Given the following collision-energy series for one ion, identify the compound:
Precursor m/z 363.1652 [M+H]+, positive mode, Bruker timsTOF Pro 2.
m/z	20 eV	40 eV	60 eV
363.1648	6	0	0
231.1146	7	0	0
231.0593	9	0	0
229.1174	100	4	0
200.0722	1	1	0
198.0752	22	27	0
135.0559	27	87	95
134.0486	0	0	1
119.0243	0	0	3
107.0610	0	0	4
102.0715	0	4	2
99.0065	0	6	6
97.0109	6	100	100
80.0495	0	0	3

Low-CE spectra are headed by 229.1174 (C11H18FN2S+); high-CE spectra are headed by 97.0109 (C5H5S+).
fragments	229.1174 C11H18FN2S+, 198.0752 C10H13FNS+, 135.0559 C7H7N2O+, 97.0109 C5H5S+
formula	C18H23FN4OS
smiles	O=C(Nc1ccncc1C)N(C)CC1CC(F)CN1Cc1cccs1
